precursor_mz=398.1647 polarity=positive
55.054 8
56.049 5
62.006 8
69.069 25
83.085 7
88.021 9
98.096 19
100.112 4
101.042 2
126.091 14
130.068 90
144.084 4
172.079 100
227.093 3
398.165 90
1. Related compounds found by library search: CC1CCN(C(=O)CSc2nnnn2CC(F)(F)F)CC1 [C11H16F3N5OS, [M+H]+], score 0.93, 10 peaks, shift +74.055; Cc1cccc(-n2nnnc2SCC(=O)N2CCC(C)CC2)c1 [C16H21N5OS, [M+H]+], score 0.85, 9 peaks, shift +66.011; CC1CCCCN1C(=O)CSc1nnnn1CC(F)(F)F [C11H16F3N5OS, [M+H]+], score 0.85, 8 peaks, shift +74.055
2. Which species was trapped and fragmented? [M+H]+
3. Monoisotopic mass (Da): 397.1572
4. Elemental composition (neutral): C20H23N5O2S
5. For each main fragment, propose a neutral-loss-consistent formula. 172.079 C8H14NOS+, 130.068 C6H12NS+, 126.091 C7H12NO+, 98.096 C6H12N+, 69.069 C5H9+
6. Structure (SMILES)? COc1ccc(-c2nnc3ccc(SCC(=O)N4CCC(C)CC4)nn23)cc1
7. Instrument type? Orbitrap ID-X
8. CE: NCE 20/30/60 merged
